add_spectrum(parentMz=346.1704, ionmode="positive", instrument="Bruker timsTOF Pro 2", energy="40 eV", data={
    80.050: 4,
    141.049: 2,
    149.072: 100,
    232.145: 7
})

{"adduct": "[M+H]+", "candidate_formulas": "C17H23N5OS (+2.3 ppm), C13H28FNO6S (+2.9 ppm), C14H21F2N5O3 (+5.4 ppm), C14H29F2NO2S2 (+6.8 ppm), C18H24N3O2P (+7.3 ppm); 45 CHNOPSFCl formulas within 10 ppm", "formula": "C17H23N5OS", "fragments": "232.145 C13H18N3O+; 149.072 C8H9N2O+; 80.050 C5H6N+", "smiles": "Cc1csc(N2CCN(C(=O)c3cc(C4CC4)nn3C)CC2C)n1", "name": "4-(3-cyclopropyl-1-methyl-1H-pyrazole-5-carbonyl)-2-methyl-1-(4-methyl-1,3-thiazol-2-yl)piperazine"}
